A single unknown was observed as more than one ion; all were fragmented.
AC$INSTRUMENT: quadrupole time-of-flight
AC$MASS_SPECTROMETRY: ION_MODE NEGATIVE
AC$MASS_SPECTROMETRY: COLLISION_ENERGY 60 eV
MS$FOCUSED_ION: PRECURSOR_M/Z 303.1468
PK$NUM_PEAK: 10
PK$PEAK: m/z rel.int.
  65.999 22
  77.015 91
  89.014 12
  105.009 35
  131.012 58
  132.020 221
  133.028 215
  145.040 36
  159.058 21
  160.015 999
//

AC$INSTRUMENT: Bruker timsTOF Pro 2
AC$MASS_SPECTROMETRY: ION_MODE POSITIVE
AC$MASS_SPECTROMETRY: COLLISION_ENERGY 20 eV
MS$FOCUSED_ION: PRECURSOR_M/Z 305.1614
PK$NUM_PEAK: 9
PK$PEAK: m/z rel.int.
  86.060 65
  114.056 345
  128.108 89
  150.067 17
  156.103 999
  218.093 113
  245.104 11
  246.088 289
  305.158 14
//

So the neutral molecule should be 304.1541 from 303.1468 as [M-H]-; 304.1541 from 305.1614 as [M+H]+.
Formula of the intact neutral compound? C15H20N4O3. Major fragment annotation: from the [M-H]- precursor, 160.015 C7H2N3O2-, 132.020 C6H2N3O-. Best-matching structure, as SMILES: Cc1noc2ncc(NC(=O)CCCC(=O)NC(C)C)cc12.
